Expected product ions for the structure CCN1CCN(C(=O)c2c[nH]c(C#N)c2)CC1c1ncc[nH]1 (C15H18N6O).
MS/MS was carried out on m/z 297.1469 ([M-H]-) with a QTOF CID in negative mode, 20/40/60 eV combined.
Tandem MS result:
90.022/4 (C5H2N2-);106.041/3 (C5H4N3-);107.049/17;157.029/7;158.036/9 (C8H4N3O-);170.036/3 (C9H4N3O-);171.044/5;179.131/18 (C9H15N4-);196.040/21;229.110/23 (C12H13N4O-);238.073/5 (C12H8N5O-);297.147/100 (C15H17N6O-)
